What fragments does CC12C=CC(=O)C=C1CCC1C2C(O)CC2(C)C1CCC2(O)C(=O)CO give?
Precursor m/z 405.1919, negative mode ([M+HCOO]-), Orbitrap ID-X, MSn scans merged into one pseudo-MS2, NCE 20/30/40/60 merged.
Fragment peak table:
strong (>30%): 159.045 [C10H7O2-] 280.109 [C18H16O3-] 295.133 [C19H19O3-] 329.174 [C20H25O4-]
medium (5-30%): 44.998 97.066 [C6H9O-] 107.050 [C7H7O-] 121.066 [C8H9O-] 125.060 [C7H9O2-] 158.037 171.045 172.052 [C11H8O2-] 195.081 [C14H11O-] 196.089 [C14H12O-] 209.096 [C15H13O-] 279.101 [C18H15O3-]
